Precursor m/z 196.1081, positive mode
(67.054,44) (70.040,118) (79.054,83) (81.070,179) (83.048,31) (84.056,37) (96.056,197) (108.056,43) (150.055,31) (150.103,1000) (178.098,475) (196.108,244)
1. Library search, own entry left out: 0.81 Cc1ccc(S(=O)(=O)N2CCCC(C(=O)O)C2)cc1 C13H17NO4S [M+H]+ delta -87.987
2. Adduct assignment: [M+H]+
3. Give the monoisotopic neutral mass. 195.1008
4. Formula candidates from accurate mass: C9H13N3O2 (+0.2 ppm)
5. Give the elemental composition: C9H13N3O2
6. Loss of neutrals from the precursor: H2O (water) to 178.098; CH2O2 (formic acid (or H2O + CO)) to 150.103
7. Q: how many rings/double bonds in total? 5
8. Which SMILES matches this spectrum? n1cn[nH]c1C1CCC(C(=O)O)CC1
9. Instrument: Orbitrap ID-X, MSn scans merged into one pseudo-MS2
10. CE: stepped or merged NCE 20/30/40/60
